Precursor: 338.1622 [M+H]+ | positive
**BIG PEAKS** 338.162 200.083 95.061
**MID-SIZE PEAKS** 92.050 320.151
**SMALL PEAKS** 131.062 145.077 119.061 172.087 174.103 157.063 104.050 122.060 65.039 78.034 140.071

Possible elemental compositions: C18H19N5O2 (+3.1 ppm), C10H24ClN9S (-4.4 ppm), C10H23N7O4S (+5.0 ppm); 35 CHNOPSFCl formulas within 10 ppm
Give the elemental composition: C18H19N5O2
Deduce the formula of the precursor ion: C18H20N5O2+
For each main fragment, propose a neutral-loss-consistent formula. 320.151 C18H18N5O+; 200.083 C11H10N3O+; 95.061 C5H7N2+; 92.050 C6H6N+
Loss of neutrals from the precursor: H2O (water) to 320.151
Degree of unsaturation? 12
Give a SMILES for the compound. c1cc(-n2nc(C)cc2C)ncc1C(=O)Nc1nc(C)ccc1OC
Instrument: Bruker timsTOF Pro 2
Which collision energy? 20/40/60 eV combined
Collision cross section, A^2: 187.2
